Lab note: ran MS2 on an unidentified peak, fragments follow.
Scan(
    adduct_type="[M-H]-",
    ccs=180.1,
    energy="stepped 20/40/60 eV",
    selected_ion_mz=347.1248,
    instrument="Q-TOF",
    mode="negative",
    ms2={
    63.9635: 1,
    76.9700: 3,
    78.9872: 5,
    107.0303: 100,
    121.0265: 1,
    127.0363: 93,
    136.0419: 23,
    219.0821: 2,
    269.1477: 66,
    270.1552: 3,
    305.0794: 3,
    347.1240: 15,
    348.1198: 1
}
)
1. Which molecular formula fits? C15H22F2N2O3S
2. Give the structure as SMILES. O=C(NCCCN(C(C)C)S(C)(=O)=O)c1cc(C)c(F)cc1F
